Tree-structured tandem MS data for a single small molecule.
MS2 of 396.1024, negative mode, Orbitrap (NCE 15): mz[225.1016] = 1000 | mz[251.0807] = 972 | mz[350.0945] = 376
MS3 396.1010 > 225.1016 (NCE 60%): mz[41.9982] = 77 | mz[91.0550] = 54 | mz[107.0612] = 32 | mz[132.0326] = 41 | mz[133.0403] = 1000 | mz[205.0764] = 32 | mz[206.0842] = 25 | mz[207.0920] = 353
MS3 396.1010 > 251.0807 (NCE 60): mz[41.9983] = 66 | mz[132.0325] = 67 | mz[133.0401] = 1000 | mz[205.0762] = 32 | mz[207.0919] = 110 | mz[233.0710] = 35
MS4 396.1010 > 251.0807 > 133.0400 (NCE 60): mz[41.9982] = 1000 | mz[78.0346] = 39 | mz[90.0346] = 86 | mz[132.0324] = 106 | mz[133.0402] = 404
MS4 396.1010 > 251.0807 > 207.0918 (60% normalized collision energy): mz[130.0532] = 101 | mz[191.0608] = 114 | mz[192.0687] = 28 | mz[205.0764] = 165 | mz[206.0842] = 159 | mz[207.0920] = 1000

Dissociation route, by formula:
C20H18N3O4S- -(C6H5NO3S)-> C14H13N2O-
C20H18N3O4S- -(C5H7NO2S)-> C15H11N2O2- -(C8H6O)-> C7H5N2O-
C20H18N3O4S- -(C5H7NO2S)-> C15H11N2O2- -(CO2)-> C14H11N2-
ADDUCT: [M+HCOO]-
FORMULA: C19H17N3O2S
SMILES: Cc1ccccc1C(=O)Nc1ccccc1NC(=O)Nc1cccs1
